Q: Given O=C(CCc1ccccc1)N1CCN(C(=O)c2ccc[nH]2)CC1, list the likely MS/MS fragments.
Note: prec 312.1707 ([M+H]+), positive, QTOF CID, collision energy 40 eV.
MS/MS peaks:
> 30 %	87.092 [C4H11N2+] 105.070 [C8H9+]
5–30 %	91.054 [C7H7+] 94.029 [C5H4NO+]
≤ 5 %	79.054 [C6H7+] 103.054 [C8H7+] 113.071 [C5H9N2O+] 176.109 [C11H14NO+] 219.151 [C13H19N2O+]
CCS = 163.5
